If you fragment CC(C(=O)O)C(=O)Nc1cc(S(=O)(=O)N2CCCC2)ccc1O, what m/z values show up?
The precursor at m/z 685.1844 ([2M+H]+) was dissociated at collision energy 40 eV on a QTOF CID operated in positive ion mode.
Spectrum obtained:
72.0805:11 243.0798:48 272.0215:20 299.1061:53 343.0961:100
CCS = 239.6
